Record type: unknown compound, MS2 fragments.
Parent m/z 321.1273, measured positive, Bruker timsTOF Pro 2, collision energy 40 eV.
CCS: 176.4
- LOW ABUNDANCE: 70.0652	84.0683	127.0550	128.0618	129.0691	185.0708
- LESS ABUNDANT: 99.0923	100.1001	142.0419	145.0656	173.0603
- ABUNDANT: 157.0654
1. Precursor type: [M+H]+
2. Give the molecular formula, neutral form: C16H20N2O3S
3. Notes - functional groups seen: methoxy, tertiary amine, sulfonamide, benzene ring, piperazine
4. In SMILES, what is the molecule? COc1ccc2cc(S(=O)(=O)N3CCN(C)CC3)ccc2c1
